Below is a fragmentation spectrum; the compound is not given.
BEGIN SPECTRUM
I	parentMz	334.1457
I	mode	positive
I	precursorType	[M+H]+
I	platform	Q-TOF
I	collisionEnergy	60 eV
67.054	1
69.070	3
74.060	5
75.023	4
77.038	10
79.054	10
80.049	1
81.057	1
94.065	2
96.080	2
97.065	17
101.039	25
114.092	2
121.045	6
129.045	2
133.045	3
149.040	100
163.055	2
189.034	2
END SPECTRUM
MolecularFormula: C18H20FNO4. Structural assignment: c1(F)ccc2c(CC(=O)N3CCOC4(CCCOC4)C3)coc2c1.
